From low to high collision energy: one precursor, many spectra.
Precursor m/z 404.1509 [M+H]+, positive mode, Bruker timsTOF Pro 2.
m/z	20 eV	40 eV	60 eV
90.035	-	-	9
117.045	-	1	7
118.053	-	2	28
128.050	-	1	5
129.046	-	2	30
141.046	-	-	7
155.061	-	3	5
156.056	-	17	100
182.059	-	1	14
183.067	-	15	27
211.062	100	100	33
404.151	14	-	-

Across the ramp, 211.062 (C11H7N4O+) is the base peak at the low end and 156.056 (C9H6N3+) at the high end.
Fragments: 211.062 C11H7N4O+; 183.067 C10H7N4+; 156.056 C9H6N3+
Formula: C17H21N7O3S
Smiles: CN(C)S(=O)(=O)N1CCN(C(=O)c2ccc(-n3ncc(C#N)c3N)cc2)CC1
